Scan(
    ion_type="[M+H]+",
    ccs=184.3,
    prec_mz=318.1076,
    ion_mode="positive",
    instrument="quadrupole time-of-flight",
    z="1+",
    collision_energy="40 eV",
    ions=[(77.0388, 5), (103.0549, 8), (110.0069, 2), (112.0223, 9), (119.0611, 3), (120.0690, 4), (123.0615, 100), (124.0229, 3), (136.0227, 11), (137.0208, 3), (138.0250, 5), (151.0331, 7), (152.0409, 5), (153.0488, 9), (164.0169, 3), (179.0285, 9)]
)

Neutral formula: C16H16FN3OS
Can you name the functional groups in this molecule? amide, benzene ring, thiophene, pyrazole, aryl fluoride
Identify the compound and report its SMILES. Cc1ccc(CNC(=O)c2cc3c(C)nn(C)c3s2)cc1F
